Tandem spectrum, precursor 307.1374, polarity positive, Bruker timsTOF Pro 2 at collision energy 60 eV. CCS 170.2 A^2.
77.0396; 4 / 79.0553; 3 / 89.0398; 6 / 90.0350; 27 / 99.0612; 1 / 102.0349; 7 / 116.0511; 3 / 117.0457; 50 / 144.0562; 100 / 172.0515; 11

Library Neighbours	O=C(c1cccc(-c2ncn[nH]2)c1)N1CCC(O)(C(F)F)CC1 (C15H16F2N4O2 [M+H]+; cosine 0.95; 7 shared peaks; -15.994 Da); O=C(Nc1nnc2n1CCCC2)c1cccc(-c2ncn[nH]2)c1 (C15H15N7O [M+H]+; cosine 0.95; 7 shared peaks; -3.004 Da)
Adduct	[M+H]+
Formula	C15H16F2N4O
Fragments	172.0515 C9H6N3O+, 144.0562 C8H6N3+, 102.0349 C4H5FNO+
Name	4,4-difluoro-3-methyl-1-[3-(1H-1,2,4-triazol-5-yl)benzoyl]piperidine
Smiles	CC1CN(C(=O)c2cccc(-c3ncn[nH]3)c2)CCC1(F)F
